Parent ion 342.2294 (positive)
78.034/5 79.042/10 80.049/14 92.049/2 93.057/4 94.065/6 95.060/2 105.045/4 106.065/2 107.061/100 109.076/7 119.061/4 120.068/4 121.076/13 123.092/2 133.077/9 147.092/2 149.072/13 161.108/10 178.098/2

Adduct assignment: [M+H]+
Formula: C19H27N5O
Any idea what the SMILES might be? Cc1nn(C)cc1C1OCCC1NC1CCN(c2ccncc2)CC1
Can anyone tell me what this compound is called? N-[(2R,3S)-2-(1,3-dimethyl-1H-pyrazol-4-yl)oxolan-3-yl]-1-(pyridin-4-yl)piperidin-4-amine
MS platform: Bruker timsTOF Pro 2
CE: 60 eV
Collision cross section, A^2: 181.0
